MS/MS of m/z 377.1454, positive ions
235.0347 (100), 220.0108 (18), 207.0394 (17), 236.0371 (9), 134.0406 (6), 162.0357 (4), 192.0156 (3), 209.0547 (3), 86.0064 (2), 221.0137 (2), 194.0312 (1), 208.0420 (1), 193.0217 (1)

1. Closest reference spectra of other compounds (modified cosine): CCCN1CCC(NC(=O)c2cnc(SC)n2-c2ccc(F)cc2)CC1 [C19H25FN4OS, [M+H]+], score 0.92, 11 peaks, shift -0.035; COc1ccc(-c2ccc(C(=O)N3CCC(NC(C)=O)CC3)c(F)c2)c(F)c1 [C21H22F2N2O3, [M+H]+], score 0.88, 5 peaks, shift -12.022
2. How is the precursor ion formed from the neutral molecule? [M+H]+
3. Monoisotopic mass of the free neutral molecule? 376.1369
4. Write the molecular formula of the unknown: C18H21FN4O2S
5. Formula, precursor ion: C18H22FN4O2S+
6. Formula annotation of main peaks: 235.0347 C11H8FN2OS+, 220.0108 C10H5FN2OS+, 209.0547 C10H10FN2S+, 207.0394 C10H8FN2S+, 192.0156 C9H5FN2S+
7. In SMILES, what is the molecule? CSc1ncc(C(=O)NC2CCN(C(C)=O)CC2)n1-c1ccc(F)cc1
8. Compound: N-(1-acetylpiperidin-4-yl)-1-(4-fluorophenyl)-2-(methylsulfanyl)-1H-imidazole-5-carboxamide
9. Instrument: Bruker timsTOF Pro 2
10. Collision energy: 40 eV
11. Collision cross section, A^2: 187.0
